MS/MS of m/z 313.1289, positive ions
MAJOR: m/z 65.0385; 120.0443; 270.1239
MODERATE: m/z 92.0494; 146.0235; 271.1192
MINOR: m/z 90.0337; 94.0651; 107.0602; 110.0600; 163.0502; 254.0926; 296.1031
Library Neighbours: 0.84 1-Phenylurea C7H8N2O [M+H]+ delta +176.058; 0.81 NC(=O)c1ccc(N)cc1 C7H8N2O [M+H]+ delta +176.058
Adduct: [M+H]+
Candidate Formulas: C8H17F5N4O3 (-1.5 ppm), C16H16N4O3 (-2.0 ppm), C9H21FN6OS2 (+4.5 ppm); 22 CHNOPSFCl formulas within 5 ppm
Formula: C16H16N4O3
Rdbe: 11
Smiles: CC(=O)Nc1ccc(NC(=O)c2ccc(NC(N)=O)cc2)cc1
Instrument: Orbitrap ID-X, MSn scans merged into one pseudo-MS2
Collision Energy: stepped or merged NCE 15/20/40/60
